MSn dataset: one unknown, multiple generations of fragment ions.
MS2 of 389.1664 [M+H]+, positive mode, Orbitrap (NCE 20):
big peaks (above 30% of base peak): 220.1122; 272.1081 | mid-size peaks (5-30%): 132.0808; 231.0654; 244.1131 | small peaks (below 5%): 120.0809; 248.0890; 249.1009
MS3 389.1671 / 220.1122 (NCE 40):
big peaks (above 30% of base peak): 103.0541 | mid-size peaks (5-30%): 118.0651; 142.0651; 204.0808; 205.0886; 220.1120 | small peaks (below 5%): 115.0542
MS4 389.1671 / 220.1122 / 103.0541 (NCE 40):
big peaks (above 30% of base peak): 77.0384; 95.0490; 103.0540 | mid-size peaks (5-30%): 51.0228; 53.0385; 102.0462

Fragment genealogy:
C24H22FN2O2+, minus C8H8FNO2 gives C16H14N+, minus C8H7N gives C8H7+
{"formula": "C24H21FN2O2", "smiles": "O=C(COc1ccc(F)cc1)NCC(c1ccccc1)c1c[nH]c2ccccc12"}
